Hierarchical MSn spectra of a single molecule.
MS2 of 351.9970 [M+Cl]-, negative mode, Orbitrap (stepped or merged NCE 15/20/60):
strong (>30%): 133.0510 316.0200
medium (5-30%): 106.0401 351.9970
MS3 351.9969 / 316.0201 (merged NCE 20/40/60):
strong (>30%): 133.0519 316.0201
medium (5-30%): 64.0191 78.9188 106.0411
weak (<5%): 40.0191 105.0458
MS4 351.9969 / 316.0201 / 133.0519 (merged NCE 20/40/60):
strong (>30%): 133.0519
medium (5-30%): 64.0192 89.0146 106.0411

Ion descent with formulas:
C13H12BrClN5-, minus ClH gives C13H11BrN5-, minus C7H6BrN gives C6H5N4-
1. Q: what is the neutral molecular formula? C13H12BrN5
2. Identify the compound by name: N-[(4-bromophenyl)methyl]-3-methyl-[1,2,4]triazolo[4,3-b]pyridazin-6-amine
3. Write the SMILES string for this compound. Cc1nnc2ccc(NCc3ccc(Br)cc3)nn12
